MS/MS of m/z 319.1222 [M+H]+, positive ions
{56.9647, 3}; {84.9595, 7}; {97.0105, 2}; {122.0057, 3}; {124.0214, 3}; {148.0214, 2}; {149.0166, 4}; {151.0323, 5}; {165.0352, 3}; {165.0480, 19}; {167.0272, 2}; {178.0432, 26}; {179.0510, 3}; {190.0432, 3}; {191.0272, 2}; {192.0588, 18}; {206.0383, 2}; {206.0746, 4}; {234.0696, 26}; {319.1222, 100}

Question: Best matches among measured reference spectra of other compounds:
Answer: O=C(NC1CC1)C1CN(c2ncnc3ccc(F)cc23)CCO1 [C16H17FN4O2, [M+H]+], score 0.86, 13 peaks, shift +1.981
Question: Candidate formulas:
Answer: C15H18N4O2S (-0.4 ppm), C11H21ClF2N2O4 (-2.7 ppm), C10H18F4N4OS (+3.7 ppm); 29 CHNOPSFCl formulas within 5 ppm
Question: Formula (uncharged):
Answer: C15H18N4O2S
Question: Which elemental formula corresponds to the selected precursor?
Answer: C15H19N4O2S+
Question: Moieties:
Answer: amide, morpholine, thiophene, pyrimidine
Question: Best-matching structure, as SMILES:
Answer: Cc1csc2c(N3CCOC(C(=O)NC4CC4)C3)ncnc12
Question: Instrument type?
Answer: Orbitrap ID-X, MSn scans merged into one pseudo-MS2
Question: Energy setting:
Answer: NCE 20/40/45/60 merged
